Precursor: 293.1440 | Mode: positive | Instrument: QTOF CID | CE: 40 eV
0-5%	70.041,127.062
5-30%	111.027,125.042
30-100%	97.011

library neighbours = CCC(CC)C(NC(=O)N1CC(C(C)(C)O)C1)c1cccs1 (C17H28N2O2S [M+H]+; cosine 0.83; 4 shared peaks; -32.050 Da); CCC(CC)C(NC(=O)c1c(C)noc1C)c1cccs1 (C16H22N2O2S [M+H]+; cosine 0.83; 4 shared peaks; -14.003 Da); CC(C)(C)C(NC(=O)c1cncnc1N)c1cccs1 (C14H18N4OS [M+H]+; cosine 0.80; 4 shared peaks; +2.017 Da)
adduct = [M+H]+
formula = C14H20N4OS
fragments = 127.062 C4H7N4O+; 97.011 C5H5S+; 70.041 C2H4N3+
name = N-[2-ethyl-1-(thiophen-2-yl)butyl]-2-(1H-1,2,4-triazol-1-yl)acetamide
smiles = CCC(CC)C(NC(=O)Cn1cncn1)c1cccs1
